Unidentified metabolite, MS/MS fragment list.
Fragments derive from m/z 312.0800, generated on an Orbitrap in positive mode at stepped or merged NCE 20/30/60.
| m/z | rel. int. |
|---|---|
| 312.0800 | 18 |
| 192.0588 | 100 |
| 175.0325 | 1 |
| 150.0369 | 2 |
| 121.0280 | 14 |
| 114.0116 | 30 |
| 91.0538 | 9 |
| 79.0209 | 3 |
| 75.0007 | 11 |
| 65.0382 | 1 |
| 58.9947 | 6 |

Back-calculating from [M+H]+, 312.0800 - 1.0073 yields a neutral mass of 311.0727 Da.
With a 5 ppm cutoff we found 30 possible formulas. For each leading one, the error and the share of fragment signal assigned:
C16H13N3O2S -0.4 ppm, 100%
C8H15ClFN7OS -1.3 ppm, 100%
C11H14ClN7S +2.4 ppm, 98%
C13H14FN3O3S -4.1 ppm, 100%
Coverage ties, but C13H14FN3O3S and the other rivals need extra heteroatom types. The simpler C16H13N3O2S is right (-0.4 ppm; RDBE 12).
Breaking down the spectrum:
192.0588 C9H10N3S+, loss of C7H4O2
121.0280 C7H5O2+, loss of C9H9N3S
114.0116 C3H4N3S+, loss of C13H10O2
91.0538 C7H7+, loss of C9H7N3O2S; benzyl/tropylium
These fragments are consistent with N-(5-benzyl-1,3,4-thiadiazol-2-yl)-2-hydroxybenzamide, C16H13N3O2S (O=C(Nc1nnc(Cc2ccccc2)s1)c1ccccc1O).
